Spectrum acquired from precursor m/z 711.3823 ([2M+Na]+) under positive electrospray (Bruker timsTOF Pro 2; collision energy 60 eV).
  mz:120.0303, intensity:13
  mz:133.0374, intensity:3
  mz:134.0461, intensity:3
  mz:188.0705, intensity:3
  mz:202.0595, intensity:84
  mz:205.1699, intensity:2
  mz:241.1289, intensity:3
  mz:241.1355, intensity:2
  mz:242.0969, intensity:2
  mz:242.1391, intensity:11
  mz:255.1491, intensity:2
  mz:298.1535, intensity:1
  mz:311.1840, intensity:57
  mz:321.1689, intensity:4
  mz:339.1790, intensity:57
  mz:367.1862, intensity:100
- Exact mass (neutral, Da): 344.1961
- Determine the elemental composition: C17H24N6O2
- Which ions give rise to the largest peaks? 367.1862 C17H24N6NaO2+
- Resolved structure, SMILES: Cc1nnc(Cn2nnc(C(=O)NCCC3CC4CCC3C4)c2C)o1
